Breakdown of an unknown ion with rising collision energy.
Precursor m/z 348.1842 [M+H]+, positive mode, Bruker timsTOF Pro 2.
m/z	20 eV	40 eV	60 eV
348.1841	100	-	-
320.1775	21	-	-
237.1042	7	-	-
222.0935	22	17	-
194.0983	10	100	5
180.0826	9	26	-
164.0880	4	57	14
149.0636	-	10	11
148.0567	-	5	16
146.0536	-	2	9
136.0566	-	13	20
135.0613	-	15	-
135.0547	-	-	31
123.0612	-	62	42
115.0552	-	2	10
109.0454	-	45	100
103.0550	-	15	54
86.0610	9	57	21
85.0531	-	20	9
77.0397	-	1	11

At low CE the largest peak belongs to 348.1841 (C17H23FN5O2+); by high CE, 109.0454 (C7H6F+) is largest.
FORMULA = C17H22FN5O2
SMILES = n1nnc(C(C)(C)C)n1CC(=O)N1CCOC(c2ccc(F)cc2)C1
NAME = 2-(5-tert-butyl-1H-1,2,3,4-tetrazol-1-yl)-1-[2-(4-fluorophenyl)morpholin-4-yl]ethan-1-one
